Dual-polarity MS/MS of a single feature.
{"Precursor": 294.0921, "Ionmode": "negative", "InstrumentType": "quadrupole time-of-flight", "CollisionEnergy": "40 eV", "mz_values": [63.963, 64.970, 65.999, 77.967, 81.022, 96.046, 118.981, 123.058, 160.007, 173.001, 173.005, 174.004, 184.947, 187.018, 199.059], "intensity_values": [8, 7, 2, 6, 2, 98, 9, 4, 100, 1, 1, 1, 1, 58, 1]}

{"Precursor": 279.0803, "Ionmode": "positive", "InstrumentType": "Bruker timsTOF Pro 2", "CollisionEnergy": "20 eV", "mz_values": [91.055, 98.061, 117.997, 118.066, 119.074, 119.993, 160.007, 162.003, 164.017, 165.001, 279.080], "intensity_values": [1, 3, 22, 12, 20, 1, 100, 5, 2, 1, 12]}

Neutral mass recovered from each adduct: 295.0994 from 294.0921 as [M-H]-, 295.0996 from 279.0803 as [M+H-NH3]+.
Which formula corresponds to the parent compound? C13H17N3O3S. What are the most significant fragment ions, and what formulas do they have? from the [M+H-NH3]+ precursor, 160.007 C5H6NO3S+, 119.074 C8H9N+, 118.066 C8H8N+, 117.997 C3H4NO2S+, 98.061 C5H8NO+. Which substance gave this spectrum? N-(2-amino-2-phenylethyl)-3,5-dimethyl-1,2-oxazole-4-sulfonamide. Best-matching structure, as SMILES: Cc1noc(C)c1S(=O)(=O)NCC(N)c1ccccc1.
